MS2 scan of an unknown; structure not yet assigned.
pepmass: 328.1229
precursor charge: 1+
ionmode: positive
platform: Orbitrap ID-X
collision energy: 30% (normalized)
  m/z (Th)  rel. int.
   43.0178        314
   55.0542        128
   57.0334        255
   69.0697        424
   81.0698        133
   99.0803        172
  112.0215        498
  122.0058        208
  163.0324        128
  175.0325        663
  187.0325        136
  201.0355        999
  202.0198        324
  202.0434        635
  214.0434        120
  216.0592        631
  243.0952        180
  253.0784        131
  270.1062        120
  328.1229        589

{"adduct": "[M+H]+", "formula": "C16H17N5OS", "smiles": "CCC1(Cn2cc(-c3csc(-c4ccccn4)n3)nn2)COC1"}
